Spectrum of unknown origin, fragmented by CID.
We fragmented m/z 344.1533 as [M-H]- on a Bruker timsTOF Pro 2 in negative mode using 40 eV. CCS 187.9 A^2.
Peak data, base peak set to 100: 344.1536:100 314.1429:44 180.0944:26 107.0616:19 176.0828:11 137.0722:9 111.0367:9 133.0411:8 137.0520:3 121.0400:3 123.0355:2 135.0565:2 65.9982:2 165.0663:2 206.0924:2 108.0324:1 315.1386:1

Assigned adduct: [M-H]-. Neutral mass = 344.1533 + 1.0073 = 345.1606 Da.
The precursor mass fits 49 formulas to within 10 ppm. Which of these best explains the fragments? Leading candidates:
C18H24N3O2P -0.1 ppm, 57%
C17H20FN5O2 +1.4 ppm, 85%
C14H21F2N5O3 -1.9 ppm, 56%
C12H23N7O3S +6.6 ppm, 51%
C14H24FN5O2S -8.4 ppm, 56%
Top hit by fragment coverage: C17H20FN5O2 [+1.4 ppm, RDBE 10]
Breaking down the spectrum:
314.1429 C16H17FN5O-, loss of formaldehyde (CH2O)
180.0944 C9H11FN3-, loss of C8H8N2O2
176.0828 C9H10N3O-, loss of C8H9FN2O
137.0722 C7H9N2O-, loss of C10H10FN3O
107.0616 C6H7N2-, loss of C11H12FN3O2
Portions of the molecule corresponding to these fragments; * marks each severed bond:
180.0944 *N1CCN(c2ccc(F)cn2)CC1
137.0722 *c1c[nH]nc1C1CCOC1
The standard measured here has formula C17H20FN5O2 and structure C1OCCC1c1n[nH]cc1C(=O)N1CCN(c2ccc(F)cn2)CC1.
